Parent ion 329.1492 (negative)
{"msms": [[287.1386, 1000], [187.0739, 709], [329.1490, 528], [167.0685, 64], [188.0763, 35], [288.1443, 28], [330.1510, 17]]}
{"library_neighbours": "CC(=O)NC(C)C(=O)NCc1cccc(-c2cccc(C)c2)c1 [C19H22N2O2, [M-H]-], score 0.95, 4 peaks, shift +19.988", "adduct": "[M-H]-", "neutral_mass": "330.1555", "candidate_formulas": "C12H27ClN2O6 (+2.2 ppm), C10H26N4O6S (-2.5 ppm), C16H21F3N2O2 (+2.9 ppm), C18H22N2O4 (-4.5 ppm); 45 CHNOPSFCl formulas within 10 ppm", "formula": "C16H21F3N2O2", "fragments": "287.1386 C14H18F3N2O-; 187.0739 C10H10F3-", "neutral_losses": "C2H2O (ketene) to 287.1386", "name": "N-{2-methyl-2-[3-(trifluoromethyl)phenyl]propyl}-2-(N-methylacetamido)acetamide", "smiles": "CC(=O)N(C)CC(=O)NCC(C)(C)c1cccc(C(F)(F)F)c1", "instrument": "Bruker timsTOF Pro 2", "collision_energy": "20/40/60 eV combined", "ccs": "177.2"}
